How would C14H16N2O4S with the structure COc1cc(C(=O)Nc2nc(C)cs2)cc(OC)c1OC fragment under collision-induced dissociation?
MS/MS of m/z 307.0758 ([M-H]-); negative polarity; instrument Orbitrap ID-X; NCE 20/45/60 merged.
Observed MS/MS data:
**Short (up to 5%)** 69.988 70.983 220.048 221.056 235.071 277.028 [C12H9N2O4S-]
**Medium (5 to 30%)** 205.024 292.053
**Tall (over 30%)** 112.009 [C4H4N2S-] 307.076
